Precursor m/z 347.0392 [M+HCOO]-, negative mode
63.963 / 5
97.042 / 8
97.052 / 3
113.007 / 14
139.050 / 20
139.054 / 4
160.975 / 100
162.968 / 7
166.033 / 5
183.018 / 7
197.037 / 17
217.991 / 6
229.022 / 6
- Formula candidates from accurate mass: C11H18Cl2FO2P (+1.5 ppm), C11H14N2O4S2 (+5.0 ppm), C8H16ClN2O6P (-8.1 ppm); 68 CHNOPSFCl formulas within 10 ppm
- What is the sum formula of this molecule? C11H14N2O4S2
- Candidate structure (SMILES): CC1C(=O)NCCN1C(=O)c1cc(S(C)(=O)=O)cs1
- Which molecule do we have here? 4-(4-methanesulfonylthiophene-2-carbonyl)-3-methylpiperazin-2-one
- MS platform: Bruker timsTOF Pro 2
- Which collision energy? 40 eV
- Collision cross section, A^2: 174.6
